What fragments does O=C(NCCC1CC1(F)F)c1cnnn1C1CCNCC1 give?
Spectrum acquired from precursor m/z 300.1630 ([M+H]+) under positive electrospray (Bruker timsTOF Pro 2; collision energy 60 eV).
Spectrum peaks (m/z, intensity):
mz,intensity,formula
77.0203,166,C3H3F2+
79.0546,24,
80.0502,108,
82.0653,301,C5H8N+
84.0811,999,C5H10N+
85.0453,67,C5H6F+
94.0655,65,
95.0612,91,
96.0198,310,C3H2N3O+
100.0562,50,C5H7FN+
109.0780,36,
110.0611,26,C6H8NO+
111.0913,24,
117.0580,31,
122.0990,26,
123.0928,46,
Collision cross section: 169.4
